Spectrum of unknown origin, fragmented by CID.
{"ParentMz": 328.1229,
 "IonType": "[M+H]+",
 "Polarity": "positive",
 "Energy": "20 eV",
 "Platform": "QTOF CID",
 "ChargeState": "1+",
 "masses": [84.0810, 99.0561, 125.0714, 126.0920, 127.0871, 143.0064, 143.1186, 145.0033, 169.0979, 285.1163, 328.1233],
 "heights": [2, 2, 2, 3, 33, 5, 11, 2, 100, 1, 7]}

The [M+H]+ assignment implies a neutral mass of 328.1229 - 1.0073 = 327.1156 Da.
Formula: C15H19ClFN3O2, +2.0 ppm, RDBE 7 (one of 48 candidates at 10 ppm).
Working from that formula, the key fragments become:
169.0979 C8H13N2O2+, loss of C7H7ClFN
143.1186 C7H15N2O+, loss of C8H5ClFNO
143.0064 C7H5ClF+, loss of C8H15N3O2
127.0871 C6H11N2O+, loss of C9H9ClFNO
Explained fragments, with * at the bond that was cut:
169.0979 *C(=O)N1CCC(NC(C)=O)CC1
143.1186 *N1CCC(NC(C)=O)CC1
143.0064 *Cc1ccc(F)c(Cl)c1
Our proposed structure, CC(=O)NC1CCN(C(=O)NCc2ccc(F)c(Cl)c2)CC1, matches the formula C15H19ClFN3O2.
